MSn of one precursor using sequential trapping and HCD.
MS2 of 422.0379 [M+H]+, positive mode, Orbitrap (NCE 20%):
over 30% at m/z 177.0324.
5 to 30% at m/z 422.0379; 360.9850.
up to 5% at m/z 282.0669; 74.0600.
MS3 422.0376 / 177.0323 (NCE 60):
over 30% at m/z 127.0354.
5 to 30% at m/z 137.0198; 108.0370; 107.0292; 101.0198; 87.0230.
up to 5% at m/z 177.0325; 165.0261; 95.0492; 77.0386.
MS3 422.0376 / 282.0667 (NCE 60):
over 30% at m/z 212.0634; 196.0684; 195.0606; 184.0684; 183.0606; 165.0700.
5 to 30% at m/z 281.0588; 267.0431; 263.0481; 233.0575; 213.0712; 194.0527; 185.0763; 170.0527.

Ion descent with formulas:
C17H17BrF4NO2+, minus C9H12BrNO2 gives C8H5F4+
C17H17BrF4NO2+, minus C2H7BrNO gives C15H10F4O+
Neutral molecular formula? C17H16BrF4NO2. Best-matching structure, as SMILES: OCCNCc1cc(Br)ccc1OCc1ccc(F)c(C(F)(F)F)c1. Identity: USP25/28 inhibitor AZ1.
